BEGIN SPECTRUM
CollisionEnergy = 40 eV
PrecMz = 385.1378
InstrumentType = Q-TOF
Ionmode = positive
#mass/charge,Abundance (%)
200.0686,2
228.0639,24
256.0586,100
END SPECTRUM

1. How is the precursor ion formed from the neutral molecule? [M+H]+
2. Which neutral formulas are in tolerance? C18H19F3N2O4 (+2.2 ppm), C21H24N2OS2 (-6.5 ppm), C16H27ClF2N2S2 (+8.6 ppm), C14H15F3N8O2 (+9.2 ppm); 130 CHNOPSFCl formulas within 10 ppm
3. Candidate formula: C18H19F3N2O4
4. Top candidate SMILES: O=C(O)C1CCCN(C(=O)c2cc(N3CCCC3=O)cc(C(F)(F)F)c2)C1
